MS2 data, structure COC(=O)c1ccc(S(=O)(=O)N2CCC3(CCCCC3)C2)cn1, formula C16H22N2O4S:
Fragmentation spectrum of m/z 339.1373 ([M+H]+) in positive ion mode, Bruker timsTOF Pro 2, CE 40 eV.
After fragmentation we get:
intense [30-100%] at m/z 138.129 [C9H16N+] / 202.090 [C9H16NO2S+].
moderate [5-30%] at m/z 106.029 [C6H4NO+] / 109.102 [C8H13+] / 231.149.
faint [0-5%] at m/z 279.116 [C14H19N2O2S+] / 215.155 / 107.086 [C8H11+] / 154.050 / 95.086 [C7H11+] / 121.102 [C9H13+] / 122.024 [C6H4NO2+] / 202.017 [C7H8NO4S+] / 204.088 / 141.996 [C5H4NO2S+].
